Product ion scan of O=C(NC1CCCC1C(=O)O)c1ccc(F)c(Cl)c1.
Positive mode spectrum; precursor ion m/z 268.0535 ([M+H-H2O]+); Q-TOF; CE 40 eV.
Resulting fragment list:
(156.985 24%);
(128.990 12%);
(95.049 100%);
(67.054 15%);
(65.039 6%)
Ion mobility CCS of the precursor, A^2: 157.3
